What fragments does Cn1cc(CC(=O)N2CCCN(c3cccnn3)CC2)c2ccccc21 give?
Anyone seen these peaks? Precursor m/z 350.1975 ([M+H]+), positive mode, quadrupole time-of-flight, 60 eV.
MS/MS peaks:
strong (>30%): 144.0813 [C10H10N+]
medium (5-30%): 143.0735 [C10H9N+] 136.0874 [C7H10N3+] 128.0499 [C9H6N+] 108.0561 [C5H6N3+] 103.0549
weak (<5%): 172.0761 [C11H10NO+] 127.0549 [C10H7+] 122.0721 [C6H8N3+] 117.0700 115.0543 [C9H7+] 77.0391 [C6H5+]
Collision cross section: 170.7
